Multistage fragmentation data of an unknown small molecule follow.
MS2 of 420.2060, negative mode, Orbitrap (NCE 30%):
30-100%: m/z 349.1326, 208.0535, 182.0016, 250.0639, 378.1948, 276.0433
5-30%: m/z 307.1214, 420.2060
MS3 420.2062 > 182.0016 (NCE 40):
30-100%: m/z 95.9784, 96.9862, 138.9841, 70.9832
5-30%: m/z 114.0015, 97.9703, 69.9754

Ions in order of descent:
C20H30N5O3S- -(C14H26N2O)-> C6H4N3O2S-
Q: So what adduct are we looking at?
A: [M-H]-
Q: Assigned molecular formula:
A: C20H31N5O3S
Q: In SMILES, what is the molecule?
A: CCCCNC(=O)C1CCN(c2nc(NC(C)=O)c(C(=O)N3CCCC3)s2)CC1
Q: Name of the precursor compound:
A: N-BUTYL-1-[4-ACETAMIDO-5-(PYRROLIDINE-1-CARBONYL)-1,3-THIAZOL-2-YL]PIPERIDINE-4-CARBOXAMIDE
